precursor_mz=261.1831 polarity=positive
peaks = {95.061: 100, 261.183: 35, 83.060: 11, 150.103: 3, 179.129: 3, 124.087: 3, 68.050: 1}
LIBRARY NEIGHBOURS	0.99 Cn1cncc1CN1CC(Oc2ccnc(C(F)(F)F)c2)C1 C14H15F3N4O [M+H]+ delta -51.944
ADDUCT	[M+H]+
NEUTRAL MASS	260.1749
CANDIDATE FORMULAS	C13H20N6 (+3.4 ppm), C12H25ClN4 (-3.7 ppm), C12H24N2O4 (+8.5 ppm), C10H24N6S (-9.6 ppm); 7 CHNOPSFCl formulas within 10 ppm
FORMULA	C13H20N6
FRAGMENTS	150.103 C8H12N3+; 95.061 C5H7N2+; 83.060 C4H7N2+
SMILES	CCc1nc2n(n1)CC(NCc1cncn1C)CC2
NAME	2-ethyl-N-[(1-methyl-1H-imidazol-5-yl)methyl]-5H,6H,7H,8H-[1,2,4]triazolo[1,5-a]pyridin-6-amine
INSTRUMENT	Bruker timsTOF Pro 2
COLLISION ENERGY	20/40/60 eV combined
CCS	157.7
